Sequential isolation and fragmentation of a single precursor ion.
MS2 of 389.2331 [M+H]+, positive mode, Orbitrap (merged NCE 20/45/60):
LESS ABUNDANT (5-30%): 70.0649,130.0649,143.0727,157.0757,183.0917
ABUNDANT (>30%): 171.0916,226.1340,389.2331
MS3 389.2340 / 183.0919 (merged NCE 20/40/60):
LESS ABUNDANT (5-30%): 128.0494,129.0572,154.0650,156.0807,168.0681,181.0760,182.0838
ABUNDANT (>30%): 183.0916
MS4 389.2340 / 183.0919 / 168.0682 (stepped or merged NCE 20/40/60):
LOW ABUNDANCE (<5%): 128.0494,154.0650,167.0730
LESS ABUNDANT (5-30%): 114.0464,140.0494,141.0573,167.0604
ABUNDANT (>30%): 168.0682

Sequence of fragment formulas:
C24H29N4O+, minus C12H18N2O gives C12H11N2+, minus CH3 gives C11H8N2+
{"formula": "C24H28N4O", "smiles": "Cc1cc(C)c(NC(=O)CN2CCN(c3ccnc4ccccc34)CC2)c(C)c1"}
